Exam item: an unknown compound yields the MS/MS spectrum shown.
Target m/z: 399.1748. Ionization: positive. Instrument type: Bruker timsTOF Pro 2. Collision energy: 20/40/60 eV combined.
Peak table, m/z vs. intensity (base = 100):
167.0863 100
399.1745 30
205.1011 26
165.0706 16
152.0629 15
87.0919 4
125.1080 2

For [M+H]+ the neutral molecule weighs 399.1748 - 1.0073 = 398.1675.
formula_candidates=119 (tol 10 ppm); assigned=C22H26N2O3S; error=+2.8 ppm; rdbe=11
Formulas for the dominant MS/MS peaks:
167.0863 C13H11+, loss of C9H16N2O3S
165.0706 C13H9+, loss of C9H18N2O3S
87.0919 C4H11N2+, loss of C18H16O3S
Annotated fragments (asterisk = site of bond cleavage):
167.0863 *C(c1ccccc1)c1ccccc1
165.0706 *C(c1ccccc1)c1ccccc1
87.0919 *N1CCN(*)CC1
ID: O=C(C(c1ccccc1)c1ccccc1)N1CCN(C2CCS(=O)(=O)C2)CC1  FORMULA: C22H26N2O3S
